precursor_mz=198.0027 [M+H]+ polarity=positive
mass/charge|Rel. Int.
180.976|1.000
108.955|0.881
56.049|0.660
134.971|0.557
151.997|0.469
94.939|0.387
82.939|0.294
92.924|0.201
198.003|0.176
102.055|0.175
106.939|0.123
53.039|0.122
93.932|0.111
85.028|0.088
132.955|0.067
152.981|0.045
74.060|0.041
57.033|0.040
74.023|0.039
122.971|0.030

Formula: C5H11NO2Se
Np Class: Amino acids and Peptides / Small peptides / Aminoacids
Smiles: C(CC(N)C(=O)O)[Se]C
Name: L-selenomethionine
Reported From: Homo sapiens, Allium sativum
Instrument: Orbitrap ID-X, MSn scans merged into one pseudo-MS2
Collision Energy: NCE 15/20/40/60 merged
